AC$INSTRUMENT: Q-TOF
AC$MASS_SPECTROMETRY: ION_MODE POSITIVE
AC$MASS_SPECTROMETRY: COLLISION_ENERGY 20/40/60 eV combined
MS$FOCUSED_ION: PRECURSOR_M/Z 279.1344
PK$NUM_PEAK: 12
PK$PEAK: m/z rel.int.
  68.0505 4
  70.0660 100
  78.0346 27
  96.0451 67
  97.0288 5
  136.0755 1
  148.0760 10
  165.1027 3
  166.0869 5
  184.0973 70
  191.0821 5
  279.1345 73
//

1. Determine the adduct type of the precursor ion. [M+H]+
2. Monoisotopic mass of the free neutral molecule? 278.1267
3. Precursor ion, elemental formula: C14H19N2O4+
4. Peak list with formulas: 184.0973 C9H14NO3+; 96.0451 C5H6NO+; 70.0660 C4H8N+
5. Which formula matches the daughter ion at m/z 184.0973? C9H14NO3+
6. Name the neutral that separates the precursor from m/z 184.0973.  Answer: C5H5NO
7. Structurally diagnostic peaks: 70.0660 = pyrrolinium (proline/pyrrolidine immonium)
8. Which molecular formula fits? C14H18N2O4
9. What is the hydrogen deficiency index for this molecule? 7
10. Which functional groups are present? amide; alcohol; pyridine; pyrrolidine
11. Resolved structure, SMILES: O=C(N1CCC(Oc2ccccn2)C1)C1(O)CCOC1
